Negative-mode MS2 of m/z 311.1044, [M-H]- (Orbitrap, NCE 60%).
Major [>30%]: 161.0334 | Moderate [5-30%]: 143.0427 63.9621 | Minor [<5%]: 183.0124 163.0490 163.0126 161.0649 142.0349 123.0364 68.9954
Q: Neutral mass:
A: 312.1119
Q: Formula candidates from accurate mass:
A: C12H19F3N2O2S (-0.8 ppm), C20H15F3 (-2.9 ppm), C9H20N4O6S (+4.2 ppm); 23 CHNOPSFCl formulas within 5 ppm
Q: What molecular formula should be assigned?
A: C12H19F3N2O2S
Q: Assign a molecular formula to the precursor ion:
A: C12H18F3N2O2S-
Q: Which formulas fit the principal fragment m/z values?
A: 161.0334 C6H4F3N2-; 143.0427 C6H5F2N2-; 68.9954 CF3-; 63.9621 O2S-
Q: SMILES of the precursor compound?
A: CC(C)C(C)(C)S(=O)(=O)Cc1cc(C(F)(F)F)nn1C
